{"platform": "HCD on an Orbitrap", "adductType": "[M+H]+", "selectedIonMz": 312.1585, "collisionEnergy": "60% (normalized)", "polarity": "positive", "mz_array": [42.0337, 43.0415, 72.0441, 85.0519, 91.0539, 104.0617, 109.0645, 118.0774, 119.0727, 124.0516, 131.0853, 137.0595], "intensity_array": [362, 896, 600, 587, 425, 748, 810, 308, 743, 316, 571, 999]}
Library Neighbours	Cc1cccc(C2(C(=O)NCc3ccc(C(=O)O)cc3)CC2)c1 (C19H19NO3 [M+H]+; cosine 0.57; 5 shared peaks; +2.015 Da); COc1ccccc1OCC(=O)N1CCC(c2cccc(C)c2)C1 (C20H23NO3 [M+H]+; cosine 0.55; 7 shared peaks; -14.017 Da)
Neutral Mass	311.1521
Formula	C19H21NO3
Smiles	COc1ccc(OCC(=O)N2CCC(c3ccccc3)C2)cc1
